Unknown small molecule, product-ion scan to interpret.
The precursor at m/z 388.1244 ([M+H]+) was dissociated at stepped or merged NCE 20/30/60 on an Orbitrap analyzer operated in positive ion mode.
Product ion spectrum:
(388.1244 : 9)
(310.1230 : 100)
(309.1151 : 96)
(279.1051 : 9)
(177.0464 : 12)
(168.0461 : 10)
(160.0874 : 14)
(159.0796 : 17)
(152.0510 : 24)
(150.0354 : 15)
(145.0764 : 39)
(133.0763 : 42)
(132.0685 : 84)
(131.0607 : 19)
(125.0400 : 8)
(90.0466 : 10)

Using [M+H]+, the arithmetic 388.1244 - 1.0073 gives 387.1171 Da for M.
Accurate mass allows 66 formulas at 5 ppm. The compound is C18H18FN5O2S (+1.5 ppm, 12 rings plus double bonds).
Annotated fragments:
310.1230 C17H15FN4O+, loss of CH4NOS
309.1151 C17H14FN4O+, loss of CH5NOS
279.1051 C16H12FN4+, loss of C2H7NO2S
160.0874 C9H10N3+, loss of C9H9FN2O2S
125.0400 C7H6FO+, loss of C11H13N5OS
Annotated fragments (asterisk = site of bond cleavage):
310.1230 *Cc1cccc(Nc2ncnc(-c3ccc(F)cc3OC)n2)c1
309.1151 *Cc1cccc(Nc2ncnc(-c3ccc(F)cc3OC)n2)c1
279.1051 *Cc1cccc(Nc2ncnc(-c3ccc(F)cc3*)n2)c1
125.0400 *c1ccc(F)cc1OC
Here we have Atuveciclib, C18H18FN5O2S, whose SMILES is COc1cc(F)ccc1-c1ncnc(Nc2cccc(CS(C)(=N)=O)c2)n1.
